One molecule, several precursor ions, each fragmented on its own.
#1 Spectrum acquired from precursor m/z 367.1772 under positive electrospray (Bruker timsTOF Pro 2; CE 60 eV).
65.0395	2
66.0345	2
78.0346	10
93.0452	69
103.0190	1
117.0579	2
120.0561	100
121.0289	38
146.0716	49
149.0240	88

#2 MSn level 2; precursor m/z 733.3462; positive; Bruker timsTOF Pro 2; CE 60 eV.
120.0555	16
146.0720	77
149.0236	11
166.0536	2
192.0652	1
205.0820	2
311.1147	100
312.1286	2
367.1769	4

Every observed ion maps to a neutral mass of 366.1699 from 367.1772 as [M+H]+, 366.1695 from 733.3462 as [2M+H]+.
Which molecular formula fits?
C20H22N4O3
Fragmentation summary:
from the [2M+H]+ precursor, 367.1769 C20H23N4O3+; 311.1147 C16H15N4O3+; 149.0236 C8H5O3+; 146.0720 C8H8N3+; 120.0555 C6H6N3+
Compound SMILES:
c1ccc(C(=O)OC(C)(C)C)cc1C(=O)NC(C)c1nnc2ccccn12
